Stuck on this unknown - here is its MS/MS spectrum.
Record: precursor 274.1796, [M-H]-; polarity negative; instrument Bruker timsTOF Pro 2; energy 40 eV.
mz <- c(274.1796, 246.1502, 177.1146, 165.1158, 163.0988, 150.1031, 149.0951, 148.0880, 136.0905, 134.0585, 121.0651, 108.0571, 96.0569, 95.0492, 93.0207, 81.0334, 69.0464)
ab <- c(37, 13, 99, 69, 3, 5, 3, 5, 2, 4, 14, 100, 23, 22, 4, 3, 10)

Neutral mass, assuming [M-H]-: 274.1796 + 1.0073 = 275.1869 Da.
Formula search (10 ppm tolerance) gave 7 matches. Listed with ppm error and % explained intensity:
C10H22FN7O -0.4 ppm, 70%
C13H21N7 +3.8 ppm, 98%
C17H25NO2 -6.0 ppm, 84%
C10H25N7S -8.5 ppm, 70%
C12H25N3O4 +8.6 ppm, 64%
The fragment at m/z 149.0951 argues against C17H25NO2, since only C13H21N7 gives a fit, namely C8H11N3-.
Highest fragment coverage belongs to C13H21N7, which deviates by +3.8 ppm and has RDBE 7.
Identify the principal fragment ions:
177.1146 C9H13N4-, loss of C4H7N3
165.1158 C8H13N4-, loss of C5H7N3
108.0571 C5H6N3-, loss of C8H14N4
96.0569 C4H6N3-, loss of C9H14N4
95.0492 C4H5N3-, loss of C9H15N4
Substructure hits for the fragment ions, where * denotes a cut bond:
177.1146 *CN1CCCCC1c1n[nH]c(C)n1
165.1158 *N1CCCCC1c1n[nH]c(C)n1
108.0571 *Cc1ncnn1CC
96.0569 *c1ncnn1CC
It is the C13H21N7 compound drawn as CCn1ncnc1CN1CCCCC1c1n[nH]c(C)n1.
Stereochemical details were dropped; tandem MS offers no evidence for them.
